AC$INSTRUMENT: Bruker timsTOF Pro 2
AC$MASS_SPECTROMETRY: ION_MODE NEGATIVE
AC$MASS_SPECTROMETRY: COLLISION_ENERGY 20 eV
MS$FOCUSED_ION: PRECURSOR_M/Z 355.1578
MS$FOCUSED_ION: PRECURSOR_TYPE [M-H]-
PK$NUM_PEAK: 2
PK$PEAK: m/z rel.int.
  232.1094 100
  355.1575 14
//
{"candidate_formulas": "C11H23ClF2N8O (-0.2 ppm), C19H21FN4O2 (+0.6 ppm), C19H29FOS2 (+1.9 ppm), C14H28O10 (-8.9 ppm); 59 CHNOPSFCl formulas within 10 ppm", "formula": "C19H21FN4O2", "rdbe": "11", "smiles": "c1cccc(N2CC(C(=O)Nc3cc(C4CCCC4)[nH]n3)CC2=O)c1F"}
